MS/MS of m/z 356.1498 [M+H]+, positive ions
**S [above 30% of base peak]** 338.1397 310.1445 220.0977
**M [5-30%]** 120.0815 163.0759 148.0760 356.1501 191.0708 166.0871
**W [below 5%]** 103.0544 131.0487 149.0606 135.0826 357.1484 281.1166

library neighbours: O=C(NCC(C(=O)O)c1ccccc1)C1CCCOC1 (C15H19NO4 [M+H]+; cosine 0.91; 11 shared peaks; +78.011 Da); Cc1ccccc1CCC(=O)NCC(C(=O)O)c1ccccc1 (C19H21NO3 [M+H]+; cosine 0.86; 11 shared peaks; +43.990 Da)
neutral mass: 355.1420
candidate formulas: C20H21NO5 (+1.6 ppm), C17H22FNO6 (-1.7 ppm), C10H20ClF2N9O (-6.2 ppm), C9H23ClN9O2P (+6.9 ppm); 64 CHNOPSFCl formulas within 10 ppm
formula: C20H21NO5
fragments: 338.1397 C20H20NO4+; 310.1445 C19H20NO3+; 220.0977 C12H14NO3+; 163.0759 C10H11O2+; 120.0815 C8H10N+
neutral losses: H2O (water) to 338.1397; CH2O2 (formic acid (or H2O + CO)) to 310.1445
smiles: COc1ccc2c(c1)CC(C(=O)NCC(C(=O)O)c1ccccc1)CO2
instrument: Bruker timsTOF Pro 2
collision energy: 20 eV
ccs: 176.2
